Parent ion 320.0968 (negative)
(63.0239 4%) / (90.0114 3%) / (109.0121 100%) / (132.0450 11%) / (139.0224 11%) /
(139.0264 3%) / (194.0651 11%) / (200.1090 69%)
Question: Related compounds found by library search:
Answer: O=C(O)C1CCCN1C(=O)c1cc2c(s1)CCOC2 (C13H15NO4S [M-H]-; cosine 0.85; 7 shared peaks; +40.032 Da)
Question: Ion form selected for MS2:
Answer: [M-H]-
Question: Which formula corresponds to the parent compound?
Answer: C16H19NO4S
Question: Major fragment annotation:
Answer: 194.0651 C10H12NOS-, 139.0224 C7H7OS-, 109.0121 C6H5S-, 63.0239 C5H3-
Question: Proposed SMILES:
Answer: O1CCc2sc(C(=O)N3CC4CCCC4C3C(=O)O)cc2C1
Question: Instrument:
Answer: Bruker timsTOF Pro 2
Question: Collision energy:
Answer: 60 eV
Question: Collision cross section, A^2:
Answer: 180.6
